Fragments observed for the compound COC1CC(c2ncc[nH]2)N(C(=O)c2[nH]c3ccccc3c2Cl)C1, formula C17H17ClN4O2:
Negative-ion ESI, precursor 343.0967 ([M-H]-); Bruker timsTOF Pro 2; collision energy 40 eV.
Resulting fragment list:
# DOMINANT (30-100%)
150.0116 [C8H5ClN-]
# INTERMEDIATE (5-30%)
132.0560 [C7H6N3-]	160.0513 [C8H6N3O-]	232.0878	193.0171 [C9H6ClN2O-]
# MINOR (0-5%)
307.1198 [C17H15N4O2-]	208.0516	268.0649	275.0958	105.0462 [C6H5N2-]
CCS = 178.1
